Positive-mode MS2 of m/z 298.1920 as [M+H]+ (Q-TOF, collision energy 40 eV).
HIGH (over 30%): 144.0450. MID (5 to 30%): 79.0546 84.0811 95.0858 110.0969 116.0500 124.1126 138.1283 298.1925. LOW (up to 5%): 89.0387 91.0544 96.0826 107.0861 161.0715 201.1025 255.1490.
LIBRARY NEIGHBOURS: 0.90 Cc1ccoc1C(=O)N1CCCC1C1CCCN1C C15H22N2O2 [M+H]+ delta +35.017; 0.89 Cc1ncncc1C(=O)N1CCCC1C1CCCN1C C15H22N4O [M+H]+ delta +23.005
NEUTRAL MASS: 297.1841
CANDIDATE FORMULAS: C10H25ClFN7 (+1.1 ppm), C18H23N3O (+2.1 ppm), C16H28NO2P (-3.5 ppm), C14H29ClFNO2 (-7.9 ppm); 15 CHNOPSFCl formulas within 10 ppm
FORMULA: C18H23N3O
SMILES: c1ccc(CC#N)cc1C(=O)N1CCCC1C1CCCN1C
NAME: 2-(3-{1'-methyl-[2,2'-bipyrrolidine]-1-carbonyl}phenyl)acetonitrile
